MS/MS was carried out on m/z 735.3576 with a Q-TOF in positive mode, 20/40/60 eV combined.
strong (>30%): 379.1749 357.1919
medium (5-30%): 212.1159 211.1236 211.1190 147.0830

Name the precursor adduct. [2M+Na]+
Anyone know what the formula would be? C19H24N4O3
Assign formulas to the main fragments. 379.1749 C19H24N4NaO3+, 211.1236 C14H15N2+, 211.1190 C9H15N4O2+
Structure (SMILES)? Cc1noc(C2CCCN(C(=O)NC3CCOc4c(C)cccc43)C2)n1
Name: 3-(3-methyl-1,2,4-oxadiazol-5-yl)-N-[(4R)-8-methyl-3,4-dihydro-2H-1-benzopyran-4-yl]piperidine-1-carboxamide
